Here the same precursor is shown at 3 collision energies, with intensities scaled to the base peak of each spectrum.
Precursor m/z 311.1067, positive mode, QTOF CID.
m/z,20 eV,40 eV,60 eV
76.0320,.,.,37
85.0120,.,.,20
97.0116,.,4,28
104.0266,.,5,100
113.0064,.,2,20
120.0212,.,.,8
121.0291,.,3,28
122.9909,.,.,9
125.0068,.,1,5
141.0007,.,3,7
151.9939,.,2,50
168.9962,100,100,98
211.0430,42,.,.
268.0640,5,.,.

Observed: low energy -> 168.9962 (C7H5O3S+) base peak; high energy -> 104.0266 (C7H4O+) base peak.
adduct: [M+H]+
fragments: 211.0430 C10H11O3S+, 168.9962 C7H5O3S+, 151.9939 C7H4O2S+, 113.0064 C5H5OS+, 104.0266 C7H4O+, 97.0116 C5H5S+, 76.0320 C6H4+
formula: C14H18N2O4S
smiles: CC(C)S(=O)(=O)c1ccccc1C(=O)N1CC(=O)N(C)C1
